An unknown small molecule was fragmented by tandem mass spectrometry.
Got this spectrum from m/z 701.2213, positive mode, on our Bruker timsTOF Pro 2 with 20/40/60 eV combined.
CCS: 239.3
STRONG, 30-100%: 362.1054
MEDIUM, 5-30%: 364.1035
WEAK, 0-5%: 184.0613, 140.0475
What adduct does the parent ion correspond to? [2M+Na]+. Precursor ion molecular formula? C34H34N10NaO2S2+. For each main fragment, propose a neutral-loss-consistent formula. 362.1054 C17H17N5NaOS+. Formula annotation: C17H17N5OS. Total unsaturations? 12. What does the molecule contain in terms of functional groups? amide, aniline nitrogen, benzene ring, pyrazole, thiazole. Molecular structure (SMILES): c1ccc2c(c1)CC(C(N)=O)N2Cc1csc(-c2cnn(C)c2)n1.
